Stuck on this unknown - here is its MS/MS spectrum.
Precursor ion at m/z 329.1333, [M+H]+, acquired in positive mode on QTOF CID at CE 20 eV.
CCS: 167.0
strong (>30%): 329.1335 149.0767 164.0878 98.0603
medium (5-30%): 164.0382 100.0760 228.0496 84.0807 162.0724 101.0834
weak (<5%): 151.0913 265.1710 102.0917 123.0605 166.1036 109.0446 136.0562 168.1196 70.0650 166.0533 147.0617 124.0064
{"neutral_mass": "328.1257", "fragments": "164.0878 C10H11FN+, 149.0767 C10H10F+, 98.0603 C5H8NO+", "formula": "C15H21FN2O3S", "smiles": "CC1CN(S(=O)(=O)N2CCc3ccc(F)cc3C2C)CCO1"}
